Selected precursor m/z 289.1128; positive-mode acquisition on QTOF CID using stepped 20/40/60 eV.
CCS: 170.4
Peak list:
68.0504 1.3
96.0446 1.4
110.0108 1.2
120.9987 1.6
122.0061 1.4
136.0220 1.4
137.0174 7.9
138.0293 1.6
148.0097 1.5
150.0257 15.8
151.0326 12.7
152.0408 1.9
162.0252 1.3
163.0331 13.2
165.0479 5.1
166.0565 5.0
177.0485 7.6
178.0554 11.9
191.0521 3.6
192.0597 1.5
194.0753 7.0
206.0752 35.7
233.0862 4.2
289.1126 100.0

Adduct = [M+H]+
Formula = C14H16N4OS
Smiles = CCc1cc2c(NCc3nocc3C)nc(C)nc2s1
